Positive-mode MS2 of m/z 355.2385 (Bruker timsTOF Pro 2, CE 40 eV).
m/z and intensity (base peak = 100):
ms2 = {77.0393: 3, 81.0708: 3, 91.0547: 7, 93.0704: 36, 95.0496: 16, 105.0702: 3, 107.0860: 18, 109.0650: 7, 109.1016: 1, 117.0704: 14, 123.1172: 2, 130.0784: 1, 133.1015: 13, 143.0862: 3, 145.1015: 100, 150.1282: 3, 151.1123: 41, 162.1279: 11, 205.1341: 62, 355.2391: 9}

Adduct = [M+H]+
Formula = C22H30N2O2
Fragments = 205.1341 C12H17N2O+, 151.1123 C10H15O+, 145.1015 C11H13+
Diagnostic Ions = 91.0547 = benzyl/tropylium
Groups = alcohol; urea; benzene ring
Smiles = O=C(NCCC1Cc2ccccc2C1)NC12CC3CC(CC(O)(C3)C1)C2
Name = 3-[2-(2,3-dihydro-1H-inden-2-yl)ethyl]-1-(3-hydroxyadamantan-1-yl)urea
